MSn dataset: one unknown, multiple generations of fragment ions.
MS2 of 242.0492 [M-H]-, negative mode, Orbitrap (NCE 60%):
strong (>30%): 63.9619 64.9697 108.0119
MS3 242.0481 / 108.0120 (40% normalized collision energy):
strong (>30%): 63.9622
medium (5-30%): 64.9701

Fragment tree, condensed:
C10H12NO4S-, minus C8H6O2 gives C2H6NO2S-
1. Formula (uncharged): C10H13NO4S
2. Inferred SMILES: Cc1ccc(S(=O)(=O)N(C)C)cc1C(=O)O
